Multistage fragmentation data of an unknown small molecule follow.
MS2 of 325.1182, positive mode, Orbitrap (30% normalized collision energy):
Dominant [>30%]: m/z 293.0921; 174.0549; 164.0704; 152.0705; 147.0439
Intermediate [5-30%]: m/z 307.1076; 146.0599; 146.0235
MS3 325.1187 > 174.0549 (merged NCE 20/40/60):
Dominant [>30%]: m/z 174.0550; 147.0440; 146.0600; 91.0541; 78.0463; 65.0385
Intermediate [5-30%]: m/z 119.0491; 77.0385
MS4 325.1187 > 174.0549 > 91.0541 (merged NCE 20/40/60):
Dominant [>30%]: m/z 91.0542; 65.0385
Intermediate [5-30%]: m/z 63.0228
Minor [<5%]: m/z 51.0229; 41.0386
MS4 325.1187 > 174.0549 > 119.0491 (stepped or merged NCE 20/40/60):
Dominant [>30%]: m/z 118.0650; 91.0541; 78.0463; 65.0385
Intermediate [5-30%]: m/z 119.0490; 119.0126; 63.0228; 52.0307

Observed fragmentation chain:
C18H17N2O4+ -(C8H9NO2)-> C10H8NO2+ -(C3HNO2)-> C7H7+
C18H17N2O4+ -(C8H9NO2)-> C10H8NO2+ -(C2HNO)-> C8H7O+
Question: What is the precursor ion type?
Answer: [M+H]+
Question: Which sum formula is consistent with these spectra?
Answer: C18H16N2O4
Question: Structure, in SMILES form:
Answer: COC(=O)c1cccc(NC(=O)Cc2noc3ccc(C)cc23)c1
Question: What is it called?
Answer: methyl 3-{[(5-methyl-1,2-benzisoxazol-3-yl)acetyl]amino}benzoate
